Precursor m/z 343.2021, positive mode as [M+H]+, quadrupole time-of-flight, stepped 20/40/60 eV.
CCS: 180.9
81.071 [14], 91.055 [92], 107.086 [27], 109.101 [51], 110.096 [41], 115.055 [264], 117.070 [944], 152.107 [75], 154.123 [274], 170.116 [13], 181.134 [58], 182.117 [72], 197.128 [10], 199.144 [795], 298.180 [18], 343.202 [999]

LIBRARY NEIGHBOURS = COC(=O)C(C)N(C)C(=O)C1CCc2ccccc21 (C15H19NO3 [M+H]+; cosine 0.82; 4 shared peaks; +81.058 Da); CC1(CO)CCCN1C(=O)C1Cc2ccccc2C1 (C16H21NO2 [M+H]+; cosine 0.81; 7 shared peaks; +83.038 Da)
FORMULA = C20H26N2O3
FRAGMENTS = 199.144 C10H19N2O2+; 182.117 C10H16NO2+; 181.134 C10H17N2O+; 154.123 C9H16NO+; 152.107 C9H14NO+; 117.070 C9H9+; 115.055 C9H7+; 91.055 C7H7+
GROUPS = amide, benzene ring, piperidine
SMILES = NC(=O)C1CCC(C2CCN(C(=O)C3Cc4ccccc4C3)CC2)O1
NAME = (2R,5S)-5-[1-(2,3-dihydro-1H-indene-2-carbonyl)piperidin-4-yl]oxolane-2-carboxamide
